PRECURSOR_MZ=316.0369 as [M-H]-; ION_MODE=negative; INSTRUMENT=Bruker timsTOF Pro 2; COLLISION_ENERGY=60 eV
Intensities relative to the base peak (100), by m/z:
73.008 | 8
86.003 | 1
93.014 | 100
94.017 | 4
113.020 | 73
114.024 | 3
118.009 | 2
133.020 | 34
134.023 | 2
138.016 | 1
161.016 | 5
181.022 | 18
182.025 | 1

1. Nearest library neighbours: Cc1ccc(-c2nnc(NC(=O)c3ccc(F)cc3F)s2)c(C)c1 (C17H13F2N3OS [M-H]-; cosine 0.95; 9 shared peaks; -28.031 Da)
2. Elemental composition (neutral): C15H9F2N3OS
3. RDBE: 12
4. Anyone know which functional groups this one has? amide, benzene ring, aryl fluoride
5. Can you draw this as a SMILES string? c1(NC(=O)c2ccc(F)cc2F)nc(-c2ccccc2)ns1
